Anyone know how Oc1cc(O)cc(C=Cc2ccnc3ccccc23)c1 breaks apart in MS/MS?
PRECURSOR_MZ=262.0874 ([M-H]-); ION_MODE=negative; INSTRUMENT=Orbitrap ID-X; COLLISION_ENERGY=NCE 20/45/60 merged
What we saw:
- +++ (over 30%): 262.0864
- ++ (5 to 30%): 220.0762 / 41.0029
- + (up to 5%): 65.0393 / 216.0814 / 152.0502 / 260.0712 / 192.0813
